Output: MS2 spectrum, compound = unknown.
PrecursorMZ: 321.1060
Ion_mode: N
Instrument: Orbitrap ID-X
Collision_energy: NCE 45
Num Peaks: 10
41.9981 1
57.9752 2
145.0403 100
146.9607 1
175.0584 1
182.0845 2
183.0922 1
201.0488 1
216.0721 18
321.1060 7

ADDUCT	[M-H]-
PRECURSOR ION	C19H17N2OS-
FRAGMENTS	216.0721 C12H12N2S-
FORMULA	C19H18N2OS
RDBE	12
GROUPS	amide; benzene ring; thiazole
NAME	INH6
SMILES	Cc1cc(C)c(-c2csc(NC(=O)c3ccccc3)n2)c(C)c1
